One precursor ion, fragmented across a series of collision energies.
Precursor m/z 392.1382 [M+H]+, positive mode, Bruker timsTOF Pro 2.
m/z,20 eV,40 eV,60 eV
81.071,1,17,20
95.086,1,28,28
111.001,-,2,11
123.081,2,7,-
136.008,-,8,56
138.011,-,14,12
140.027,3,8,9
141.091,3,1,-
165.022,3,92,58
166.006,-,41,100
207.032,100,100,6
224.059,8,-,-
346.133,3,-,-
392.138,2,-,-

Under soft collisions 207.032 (C10H8ClN2O+) leads; under hard collisions 166.006 (C8H5ClNO+) leads.
Assigned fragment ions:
207.032 C10H8ClN2O+, 166.006 C8H5ClNO+, 165.022 C8H6ClN2+, 138.011 C7H5ClN+, 111.001 C6H4Cl+, 95.086 C7H11+, 81.071 C6H9+
Best-fit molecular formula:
C19H22ClN3O4
Write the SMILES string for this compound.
c1(C)nc(C(NC(=O)CC2CCC(C(=O)O)CC2)c2ccc(Cl)cc2)no1
Any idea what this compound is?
4-({[(4-chlorophenyl)(5-methyl-1,2,4-oxadiazol-3-yl)methyl]carbamoyl}methyl)cyclohexane-1-carboxylic acid
